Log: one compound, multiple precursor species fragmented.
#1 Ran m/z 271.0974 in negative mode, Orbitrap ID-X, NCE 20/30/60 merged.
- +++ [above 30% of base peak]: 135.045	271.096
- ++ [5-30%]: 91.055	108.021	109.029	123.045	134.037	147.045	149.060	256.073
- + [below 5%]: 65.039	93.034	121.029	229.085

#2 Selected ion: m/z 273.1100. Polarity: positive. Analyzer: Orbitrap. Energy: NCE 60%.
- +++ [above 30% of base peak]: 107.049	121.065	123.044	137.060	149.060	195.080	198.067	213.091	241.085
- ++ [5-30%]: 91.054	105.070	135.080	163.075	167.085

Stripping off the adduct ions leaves 272.1047 from 271.0974 as [M-H]-, 272.1027 from 273.1100 as [M+H]+.
- Neutral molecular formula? C16H16O4
- Which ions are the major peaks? from the [M-H]- precursor, 149.060 C9H9O2-; 147.045 C9H7O2-; 135.045 C8H7O2-; 109.029 C6H5O2-; 91.055 C7H7-
- Which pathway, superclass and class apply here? Shikimates and Phenylpropanoids; Isoflavonoids
- Report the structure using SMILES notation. COc1ccc(C2COc3cc(O)ccc3C2)c(O)c1
- Assigned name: Vestitol
